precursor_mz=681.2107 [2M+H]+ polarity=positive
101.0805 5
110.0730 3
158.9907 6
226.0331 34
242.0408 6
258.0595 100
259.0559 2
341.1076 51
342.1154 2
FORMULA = C14H17FN4O3S
FRAGMENTS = 341.1076 C14H18FN4O3S+; 258.0595 C11H13FNO3S+; 158.9907 C6H4FO2S+
SMILES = COC1CC(c2nncn2C)N(S(=O)(=O)c2ccccc2F)C1
INSTRUMENT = Bruker timsTOF Pro 2
COLLISION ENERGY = 60 eV
CCS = 239.7
